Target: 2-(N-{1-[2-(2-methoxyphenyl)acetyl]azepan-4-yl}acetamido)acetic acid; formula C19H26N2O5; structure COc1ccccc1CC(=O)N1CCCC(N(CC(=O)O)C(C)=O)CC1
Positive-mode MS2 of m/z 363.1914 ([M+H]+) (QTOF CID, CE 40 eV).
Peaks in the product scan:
MEDIUM [5-30%]: 246.1490 [C15H20NO2+]; 215.1395 [C10H19N2O3+]; 199.0428; 93.0709 [C7H9+]; 91.0551 [C7H7+]
LARGE [30-100%]: 121.0656 [C8H9O+]; 98.0974 [C6H12N+]
